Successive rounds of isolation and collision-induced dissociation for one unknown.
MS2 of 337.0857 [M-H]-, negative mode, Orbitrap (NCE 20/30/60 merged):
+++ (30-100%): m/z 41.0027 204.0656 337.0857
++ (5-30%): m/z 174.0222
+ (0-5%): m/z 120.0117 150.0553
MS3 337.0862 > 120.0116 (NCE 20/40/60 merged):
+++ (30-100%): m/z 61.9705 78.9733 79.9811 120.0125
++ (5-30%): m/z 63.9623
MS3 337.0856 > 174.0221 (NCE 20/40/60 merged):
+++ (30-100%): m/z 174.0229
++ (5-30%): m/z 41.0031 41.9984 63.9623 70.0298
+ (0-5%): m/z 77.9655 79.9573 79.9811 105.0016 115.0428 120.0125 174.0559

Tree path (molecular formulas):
C15H17N2O5S- -(C12H11NO3)-> C3H6NO2S-
C15H17N2O5S- -(C9H9NO2)-> C6H8NO3S-
Q: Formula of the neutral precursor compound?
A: C15H18N2O5S
Q: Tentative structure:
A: COC(=O)c1ccc(NC(=O)C2CN(S(=O)(=O)C3CC3)C2)cc1
